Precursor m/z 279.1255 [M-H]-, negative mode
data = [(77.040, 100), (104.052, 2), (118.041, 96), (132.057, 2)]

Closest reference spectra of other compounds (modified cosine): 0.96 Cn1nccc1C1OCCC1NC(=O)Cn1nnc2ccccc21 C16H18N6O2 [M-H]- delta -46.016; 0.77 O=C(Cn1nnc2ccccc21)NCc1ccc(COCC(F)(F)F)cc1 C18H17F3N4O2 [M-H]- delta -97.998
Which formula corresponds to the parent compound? C16H16N4O
Resolved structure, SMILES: Cc1ccc(CNC(=O)Cn2nnc3ccccc32)cc1
Name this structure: 2-(1H-1,2,3-benzotriazol-1-yl)-N-[(4-methylphenyl)methyl]acetamide
Instrument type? Bruker timsTOF Pro 2
Collision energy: 40 eV
Collision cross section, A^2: 170.0
